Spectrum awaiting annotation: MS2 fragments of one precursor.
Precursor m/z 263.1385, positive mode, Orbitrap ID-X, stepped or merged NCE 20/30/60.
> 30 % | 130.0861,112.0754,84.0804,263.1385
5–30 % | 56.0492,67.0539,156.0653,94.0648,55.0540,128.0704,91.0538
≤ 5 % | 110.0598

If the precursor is [M+H]+, then M = 263.1385 - 1.0073 = 262.1312 Da.
Only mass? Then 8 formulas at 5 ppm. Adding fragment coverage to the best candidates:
C9H19ClN6O +1.3 ppm, 61%
C8H19N6O2P +2.0 ppm, 95%
C14H18N2O3 -2.0 ppm, 100%
C7H15FN8O2 +3.9 ppm, 95%
C7H18N8OS -4.6 ppm, 62%
Consensus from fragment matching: C14H18N2O3 (-2.0 ppm error, RDBE 7).
Observed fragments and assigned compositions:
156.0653 C7H10NO3+, loss of C7H9N
130.0861 C6H12NO2+, loss of C8H7NO
128.0704 C6H10NO2+, loss of C8H9NO
112.0754 C6H10NO+, loss of C8H9NO2
94.0648 C6H8N+, loss of C8H11NO3
84.0804 C5H10N+, loss of C9H9NO3; tetrahydropyridinium (piperidine type)
67.0539 C5H7+, loss of C9H12N2O3
56.0492 C3H6N+, loss of C11H13NO3
55.0540 C4H7+, loss of C10H12N2O3
These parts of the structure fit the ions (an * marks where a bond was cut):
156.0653 *C(=O)N1CCC(C(=O)O)CC1
130.0861 *N1CCC(C(=O)O)CC1
128.0704 *N1CCC(C(=O)O)CC1
94.0648 *Nc1cccc(*)c1
Structure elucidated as Cc1cccc(NC(=O)N2CCC(C(=O)O)CC2)c1; its formula is C14H18N2O3.
